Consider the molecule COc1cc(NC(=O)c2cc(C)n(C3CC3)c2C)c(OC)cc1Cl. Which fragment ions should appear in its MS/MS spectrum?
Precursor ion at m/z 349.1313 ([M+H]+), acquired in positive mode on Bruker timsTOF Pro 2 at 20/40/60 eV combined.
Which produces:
high (>30%): m/z 162.0924 [C10H12NO+]
mid (5-30%): m/z 120.0454 [C7H6NO+]	121.0530	136.1131 [C9H14N+]	349.1321 [C18H22ClN2O3+]
low (<5%): m/z 77.0390 [C6H5+]	94.0658 [C6H8N+]
